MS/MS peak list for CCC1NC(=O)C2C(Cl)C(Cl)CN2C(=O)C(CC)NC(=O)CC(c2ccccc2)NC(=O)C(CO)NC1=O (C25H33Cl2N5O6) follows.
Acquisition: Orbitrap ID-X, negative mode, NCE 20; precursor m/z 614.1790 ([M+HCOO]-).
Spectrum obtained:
177.067; 14%
249.124; 11%
251.114; 17%
263.114; 13%
281.124; 100%
318.144; 12%
496.219; 95% [C25H30N5O6-]
532.195; 11% [C25H31ClN5O6-]
